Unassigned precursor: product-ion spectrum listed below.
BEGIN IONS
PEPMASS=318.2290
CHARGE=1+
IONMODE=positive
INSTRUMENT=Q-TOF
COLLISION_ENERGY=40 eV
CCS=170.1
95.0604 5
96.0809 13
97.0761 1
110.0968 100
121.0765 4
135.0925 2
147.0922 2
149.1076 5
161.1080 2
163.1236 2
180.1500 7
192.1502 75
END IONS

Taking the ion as [M+H]+, the neutral mass is 318.2290 - 1.0073 = 317.2217 Da.
Exam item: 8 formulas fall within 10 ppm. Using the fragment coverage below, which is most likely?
C17H27N5O +0.5 ppm, 100%
C14H28FN5O2 -3.1 ppm, 58%
C15H32N3O2P -4.7 ppm, 59%
Going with C17H27N5O here - most fragments fit it, +0.5 ppm off, RDBE 7.
Explaining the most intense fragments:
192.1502 C11H18N3+, loss of C6H10N2O
180.1500 C10H18N3+, loss of C7H10N2O
149.1076 C9H13N2+, loss of C8H15N3O
121.0765 C7H9N2+, loss of C10H19N3O
110.0968 C7H12N+, loss of C10H16N4O
96.0809 C6H10N+, loss of C11H18N4O
95.0604 C5H7N2+, loss of C12H21N3O
Interpreted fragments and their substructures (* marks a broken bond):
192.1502 *CN1CCCC(Cc2nccn2C)C1
180.1500 *N1CCCC(Cc2nccn2C)C1
95.0604 *Cc1nccn1C
Hence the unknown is CN(CCC#N)C(=O)CCN1CCCC(Cc2nccn2C)C1, corresponding to C17H27N5O.
